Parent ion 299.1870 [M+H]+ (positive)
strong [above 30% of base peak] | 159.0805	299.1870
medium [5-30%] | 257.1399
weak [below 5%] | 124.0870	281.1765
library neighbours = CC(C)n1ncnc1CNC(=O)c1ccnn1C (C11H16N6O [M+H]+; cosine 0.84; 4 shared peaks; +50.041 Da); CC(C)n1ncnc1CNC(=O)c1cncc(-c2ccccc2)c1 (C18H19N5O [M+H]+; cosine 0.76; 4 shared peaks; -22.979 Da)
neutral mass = 298.1794
formula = C17H22N4O
fragments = 257.1399 C14H17N4O+; 159.0805 C11H11O+
neutral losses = C3H6 (propene) to 257.1399
groups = amide, benzene ring
smiles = CC(C)n1cnnc1CNC(=O)c1ccc2c(c1)CCCC2
instrument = Orbitrap ID-X
collision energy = 20% (normalized)
